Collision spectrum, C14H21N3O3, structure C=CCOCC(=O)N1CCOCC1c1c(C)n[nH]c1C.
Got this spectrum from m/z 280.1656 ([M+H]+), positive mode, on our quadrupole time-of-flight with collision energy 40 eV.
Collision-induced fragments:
mz: 84.0816 85.0531 86.0606 94.0663 96.0811 97.0766 98.0611 98.0970 100.0399 100.0762 102.0556 109.0766 110.0845 121.0763 123.0922 126.0921 138.0793 139.0872 142.0867 143.0581
Abund: 9.7 76.0 16.5 8.3 6.5 20.3 20.2 9.8 40.1 20.0 52.8 36.2 31.8 7.9 16.7 45.4 8.7 100.0 38.5 23.1
assignment: [C5H10N+] [C4H7NO+] [C4H8NO+] [C6H8N+] [C6H10N+] [C5H9N2+] [C5H8NO+] [C6H12N+] [C4H6NO2+] [C5H10NO+] [C4H8NO2+] [C6H9N2+] [C6H10N2+] [C7H9N2+] [C7H11N2+] [C7H12NO+] [C7H10N2O+] [C7H11N2O+] [C7H12NO2+] [C6H9NO3+]
CCS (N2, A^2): 167.8
